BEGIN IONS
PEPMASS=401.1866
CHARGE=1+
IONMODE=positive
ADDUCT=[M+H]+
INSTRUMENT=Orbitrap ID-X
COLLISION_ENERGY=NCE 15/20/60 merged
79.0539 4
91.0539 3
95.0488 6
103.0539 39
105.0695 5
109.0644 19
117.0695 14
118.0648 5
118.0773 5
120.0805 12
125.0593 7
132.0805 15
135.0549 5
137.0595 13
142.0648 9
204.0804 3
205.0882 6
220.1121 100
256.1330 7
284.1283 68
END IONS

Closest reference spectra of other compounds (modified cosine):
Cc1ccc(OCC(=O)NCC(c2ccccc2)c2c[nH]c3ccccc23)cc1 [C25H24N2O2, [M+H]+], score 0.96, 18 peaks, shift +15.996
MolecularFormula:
C25H24N2O3
The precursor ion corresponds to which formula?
C25H25N2O3+
SMILES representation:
COc1ccc(OCC(=O)NCC(c2ccccc2)c2c[nH]c3ccccc23)cc1
